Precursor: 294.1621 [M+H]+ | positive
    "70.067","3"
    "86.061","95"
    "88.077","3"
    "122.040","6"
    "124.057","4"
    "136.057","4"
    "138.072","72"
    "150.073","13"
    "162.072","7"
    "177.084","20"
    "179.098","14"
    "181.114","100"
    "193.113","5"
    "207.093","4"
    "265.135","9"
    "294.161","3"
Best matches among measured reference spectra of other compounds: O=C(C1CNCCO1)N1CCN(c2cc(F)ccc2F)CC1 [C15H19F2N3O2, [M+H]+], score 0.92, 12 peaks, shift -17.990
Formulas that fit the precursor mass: C12H21F2N3O3 (-0.9 ppm), C16H24NO2P (+1.2 ppm), C15H20FN3O2 (+3.0 ppm), C10H20F5N3O (+7.4 ppm), C8H17F2N9O (+8.2 ppm); 15 CHNOPSFCl formulas within 10 ppm
Deduce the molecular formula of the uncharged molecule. C15H20FN3O2
Ion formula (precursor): C15H21FN3O2+
Main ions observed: 265.135 C14H18FN2O2+; 181.114 C10H14FN2+; 179.098 C10H12FN2+; 177.084 C10H10FN2+; 162.072 C10H9FN+; 150.073 C9H9FN+; 138.072 C8H9FN+; 86.061 C4H8NO+
Which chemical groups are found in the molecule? amide, secondary amine, aniline nitrogen, benzene ring, piperazine, morpholine, aryl fluoride
Which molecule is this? 2-[4-(2-fluorophenyl)piperazine-1-carbonyl]morpholine
Propose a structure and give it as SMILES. O=C(C1CNCCO1)N1CCN(c2ccccc2F)CC1
MS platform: Bruker timsTOF Pro 2
Energy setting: 40 eV
CCS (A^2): 172.4
